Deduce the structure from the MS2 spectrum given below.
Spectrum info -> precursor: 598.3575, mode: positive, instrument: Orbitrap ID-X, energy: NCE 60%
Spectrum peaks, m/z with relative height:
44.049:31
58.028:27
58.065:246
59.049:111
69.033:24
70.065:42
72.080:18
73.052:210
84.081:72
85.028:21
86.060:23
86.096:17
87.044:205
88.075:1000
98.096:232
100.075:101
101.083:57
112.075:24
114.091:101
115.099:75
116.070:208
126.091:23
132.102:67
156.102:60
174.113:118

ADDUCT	[M+H]+
FORMULA	C31H51NO10
GROUPS	lactone, ketone, aldehyde, alcohol, tertiary amine
NAME	Mycaminosyltylonolide
SMILES	CCC1OC(=O)CC(O)C(C)C(OC2OC(C)C(O)C(N(C)C)C2O)C(CC=O)CC(C)C(=O)C=CC(C)=CC1CO
